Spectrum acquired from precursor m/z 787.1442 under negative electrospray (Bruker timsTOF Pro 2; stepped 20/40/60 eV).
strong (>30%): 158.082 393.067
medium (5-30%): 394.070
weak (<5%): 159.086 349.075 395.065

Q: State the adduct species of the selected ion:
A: [2M-H]-
Q: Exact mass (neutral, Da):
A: 394.0754
Q: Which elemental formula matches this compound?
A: C18H19ClN2O4S
Q: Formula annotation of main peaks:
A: 158.082 C7H12NO3-
Q: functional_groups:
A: carboxylic acid; amide; benzene ring; thiazole; aryl chloride
Q: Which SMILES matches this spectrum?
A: O=C(O)CN(C(=O)Cc1csc(-c2ccccc2Cl)n1)C1CCOCC1
